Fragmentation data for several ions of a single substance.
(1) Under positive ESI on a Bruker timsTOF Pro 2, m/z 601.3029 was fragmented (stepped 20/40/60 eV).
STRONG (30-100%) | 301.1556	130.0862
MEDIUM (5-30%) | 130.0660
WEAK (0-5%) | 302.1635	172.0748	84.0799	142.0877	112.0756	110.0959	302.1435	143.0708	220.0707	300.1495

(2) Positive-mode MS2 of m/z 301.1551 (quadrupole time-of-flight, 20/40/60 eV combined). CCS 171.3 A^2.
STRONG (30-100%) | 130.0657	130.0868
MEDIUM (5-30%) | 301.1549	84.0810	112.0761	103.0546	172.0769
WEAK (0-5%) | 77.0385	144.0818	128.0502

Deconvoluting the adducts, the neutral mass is 300.1478 from 601.3029 as [2M+H]+; 300.1478 from 301.1551 as [M+H]+.
formula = C17H20N2O3
fragments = from the [M+H]+ precursor, 172.0769 C11H10NO+; 130.0868 C6H12NO2+; 130.0657 C9H8N+; 112.0761 C6H10NO+; 84.0810 C5H10N+
smiles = CC1(C(=O)O)CCN(C(=O)CCc2ccc3[nH]ccc3c2)C1
